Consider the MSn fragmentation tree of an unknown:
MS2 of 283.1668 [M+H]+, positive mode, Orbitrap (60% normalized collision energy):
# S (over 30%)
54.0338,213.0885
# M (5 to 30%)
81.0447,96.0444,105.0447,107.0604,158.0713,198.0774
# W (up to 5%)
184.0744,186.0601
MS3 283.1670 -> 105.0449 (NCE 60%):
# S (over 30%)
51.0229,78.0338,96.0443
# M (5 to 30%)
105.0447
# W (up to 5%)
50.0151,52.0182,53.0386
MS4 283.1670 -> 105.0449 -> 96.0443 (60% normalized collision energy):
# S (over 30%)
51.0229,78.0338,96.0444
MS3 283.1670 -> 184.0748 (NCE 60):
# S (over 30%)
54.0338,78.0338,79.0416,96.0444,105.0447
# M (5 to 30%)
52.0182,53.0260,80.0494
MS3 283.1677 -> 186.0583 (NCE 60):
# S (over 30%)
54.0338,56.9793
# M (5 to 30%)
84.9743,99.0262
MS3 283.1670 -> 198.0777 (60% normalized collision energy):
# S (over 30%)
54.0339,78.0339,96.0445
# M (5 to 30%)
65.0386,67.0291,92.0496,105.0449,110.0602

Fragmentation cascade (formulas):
C15H19N6+ -(C5H11N)-> C10H8N5+
Question: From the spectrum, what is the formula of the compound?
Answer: C15H18N6
Question: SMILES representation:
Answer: CCC(CC)Nc1ccc2nnc(-c3ccccn3)n2n1
